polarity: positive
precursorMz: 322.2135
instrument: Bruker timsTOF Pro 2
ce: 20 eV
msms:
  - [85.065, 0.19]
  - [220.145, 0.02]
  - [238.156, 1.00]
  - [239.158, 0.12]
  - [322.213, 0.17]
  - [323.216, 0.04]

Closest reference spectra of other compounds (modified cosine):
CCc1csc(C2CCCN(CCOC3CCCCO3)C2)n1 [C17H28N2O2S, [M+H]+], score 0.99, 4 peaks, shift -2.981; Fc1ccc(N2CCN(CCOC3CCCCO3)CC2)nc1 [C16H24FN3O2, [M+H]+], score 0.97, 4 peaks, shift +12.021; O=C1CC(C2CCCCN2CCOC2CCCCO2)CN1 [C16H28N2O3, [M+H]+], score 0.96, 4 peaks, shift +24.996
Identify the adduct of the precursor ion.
[M+H]+
Which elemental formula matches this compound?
C17H27N3O3
Annotated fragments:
238.156 C12H20N3O2+, 85.065 C5H9O+
Predicted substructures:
tertiary amine; piperidine
Proposed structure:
C1CCC(OCCN2CCC(c3noc(C4CC4)n3)CC2)OC1
Substance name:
4-(5-cyclopropyl-1,2,4-oxadiazol-3-yl)-1-[2-(oxan-2-yloxy)ethyl]piperidine
